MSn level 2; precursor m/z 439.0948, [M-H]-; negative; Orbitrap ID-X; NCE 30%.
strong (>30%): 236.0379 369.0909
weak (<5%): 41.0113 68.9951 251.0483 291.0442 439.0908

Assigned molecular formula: C20H19F3N2O4S. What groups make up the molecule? lactam; alcohol; sulfonamide; benzene ring; trifluoromethyl. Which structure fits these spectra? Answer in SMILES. O=C1CCc2cc(S(=O)(=O)NCC(O)(c3ccccc3)C(F)(F)F)cc3c2N1CC3.
